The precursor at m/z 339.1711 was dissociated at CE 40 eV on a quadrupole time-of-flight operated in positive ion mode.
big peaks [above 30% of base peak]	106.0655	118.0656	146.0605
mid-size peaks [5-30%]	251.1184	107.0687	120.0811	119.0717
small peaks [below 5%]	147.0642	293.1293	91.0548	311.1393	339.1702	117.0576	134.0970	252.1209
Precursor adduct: [M+H]+. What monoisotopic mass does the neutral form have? 338.1630. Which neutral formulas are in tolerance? C20H22N2O3 (+2.3 ppm), C17H29ClF2S (-2.5 ppm), C10H23FN8O2S (-3.1 ppm); 45 CHNOPSFCl formulas within 10 ppm. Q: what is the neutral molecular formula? C20H22N2O3. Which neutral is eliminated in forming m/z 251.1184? C4H8O2. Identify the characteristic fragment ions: 91.0548 = benzyl/tropylium. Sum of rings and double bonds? 11. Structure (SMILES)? CCOC(=O)CCc1ccc(NC(=O)C2CC2c2cccnc2)cc1. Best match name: ethyl 3-{4-[2-(pyridin-3-yl)cyclopropaneamido]phenyl}propanoate.
